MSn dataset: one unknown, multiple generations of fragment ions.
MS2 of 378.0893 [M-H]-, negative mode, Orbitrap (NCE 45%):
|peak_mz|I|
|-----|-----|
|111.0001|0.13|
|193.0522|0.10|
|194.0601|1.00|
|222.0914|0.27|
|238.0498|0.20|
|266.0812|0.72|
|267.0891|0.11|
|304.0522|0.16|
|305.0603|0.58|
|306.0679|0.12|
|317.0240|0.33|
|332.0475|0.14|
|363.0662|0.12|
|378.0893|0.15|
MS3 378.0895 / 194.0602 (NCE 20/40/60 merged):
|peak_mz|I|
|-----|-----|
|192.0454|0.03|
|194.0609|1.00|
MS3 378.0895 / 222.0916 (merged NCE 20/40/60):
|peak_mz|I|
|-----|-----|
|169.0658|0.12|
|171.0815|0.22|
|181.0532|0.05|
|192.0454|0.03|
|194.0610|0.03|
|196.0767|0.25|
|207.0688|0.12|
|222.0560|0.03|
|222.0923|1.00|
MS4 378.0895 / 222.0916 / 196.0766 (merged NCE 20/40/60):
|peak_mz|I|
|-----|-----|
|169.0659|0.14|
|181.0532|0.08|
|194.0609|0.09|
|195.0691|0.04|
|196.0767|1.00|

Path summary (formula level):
C22H17ClNO3-, minus C9H9ClO2 gives C13H8NO-
C22H17ClNO3-, minus C7H5ClO2 gives C15H12NO-, minus C2H2 gives C13H10NO-
formula: C22H18ClNO3
smiles: CCOC(=O)C1=C(C)NC2=C(C(=O)c3ccccc32)C1c1cccc(Cl)c1
